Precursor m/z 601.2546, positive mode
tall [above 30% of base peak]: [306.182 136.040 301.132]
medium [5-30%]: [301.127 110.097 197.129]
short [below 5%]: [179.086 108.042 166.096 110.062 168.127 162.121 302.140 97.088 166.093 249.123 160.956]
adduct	[2M+H]+
formula	C15H16N4O3
precursor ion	C30H33N8O6+
fragments	166.096 C8H12N3O+; 136.040 C7H6NO2+; 110.062 C6H8NO+
smiles	Cc1ccnc(O)c1C(=O)N1CCc2c(ncn(C)c2=O)C1
instrument	Bruker timsTOF Pro 2
collision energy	20/40/60 eV combined
